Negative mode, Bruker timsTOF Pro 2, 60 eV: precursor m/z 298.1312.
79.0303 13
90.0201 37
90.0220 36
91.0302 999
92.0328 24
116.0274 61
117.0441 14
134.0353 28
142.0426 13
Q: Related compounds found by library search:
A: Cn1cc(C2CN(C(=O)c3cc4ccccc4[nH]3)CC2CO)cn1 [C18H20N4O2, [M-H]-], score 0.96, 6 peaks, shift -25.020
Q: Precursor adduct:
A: [M-H]-
Q: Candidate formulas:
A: C15H17N5O2 (+0.8 ppm), C9H23Cl2N7 (-2.4 ppm), C10H18ClN9 (+3.7 ppm), C12H23F2NO3S (+6.0 ppm); 25 CHNOPSFCl formulas within 10 ppm
Q: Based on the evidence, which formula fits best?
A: C15H17N5O2
Q: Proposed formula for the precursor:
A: C15H16N5O2-
Q: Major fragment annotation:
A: 116.0274 C6H2N3-, 91.0302 C5H3N2-, 90.0220 C5H2N2-
Q: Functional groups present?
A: amide; nitrile; imidazole
Q: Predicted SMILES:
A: CCn1ccnc1C1OCCC1NC(=O)c1c[nH]c(C#N)c1
